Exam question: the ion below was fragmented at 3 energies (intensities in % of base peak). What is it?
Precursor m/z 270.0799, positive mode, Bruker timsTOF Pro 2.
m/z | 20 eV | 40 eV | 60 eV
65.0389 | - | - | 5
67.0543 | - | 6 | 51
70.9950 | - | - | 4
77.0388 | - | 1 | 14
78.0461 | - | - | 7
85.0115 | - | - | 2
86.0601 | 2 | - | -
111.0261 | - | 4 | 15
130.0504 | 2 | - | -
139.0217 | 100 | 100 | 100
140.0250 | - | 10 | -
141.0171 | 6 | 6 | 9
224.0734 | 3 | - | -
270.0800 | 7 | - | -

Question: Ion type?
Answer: [M+H]+
Question: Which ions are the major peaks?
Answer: 139.0217 C7H7OS+, 111.0261 C6H7S+
Question: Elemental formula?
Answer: C12H15NO4S
Question: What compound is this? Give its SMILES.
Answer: Cc1cc(C(=O)N2CCOC(C(=O)O)C2)sc1C
